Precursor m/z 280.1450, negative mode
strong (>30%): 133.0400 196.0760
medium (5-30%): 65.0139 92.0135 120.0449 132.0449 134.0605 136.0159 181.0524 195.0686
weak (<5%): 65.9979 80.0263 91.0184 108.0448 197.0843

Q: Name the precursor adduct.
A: [M-H]-
Q: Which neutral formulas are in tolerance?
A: C17H19N3O (-1.9 ppm), C12H19F4N3 (+2.7 ppm), C10H16FN9 (+3.6 ppm); 6 CHNOPSFCl formulas within 5 ppm
Q: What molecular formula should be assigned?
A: C17H19N3O
Q: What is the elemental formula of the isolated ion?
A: C17H18N3O-
Q: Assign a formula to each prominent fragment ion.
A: 196.0760 C13H10NO-, 132.0449 C8H6NO-, 120.0449 C7H6NO-
Q: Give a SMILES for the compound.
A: Cc1ccc(N(CC2=NCCN2)c2cccc(O)c2)cc1
Q: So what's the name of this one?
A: phentolamine
Q: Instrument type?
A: Orbitrap ID-X
Q: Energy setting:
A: 60% (normalized)
